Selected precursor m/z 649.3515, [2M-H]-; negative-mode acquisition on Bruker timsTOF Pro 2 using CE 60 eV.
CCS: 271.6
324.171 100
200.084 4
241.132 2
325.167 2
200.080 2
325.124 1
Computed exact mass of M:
325.1790
Identify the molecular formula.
C19H23N3O2
Annotate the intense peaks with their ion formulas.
324.171 C19H22N3O2-; 200.084 C11H10N3O-
Assigned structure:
Cc1cc(=O)[nH]c(-c2ccc(NC(=O)CCC3CCCC3)cc2)n1
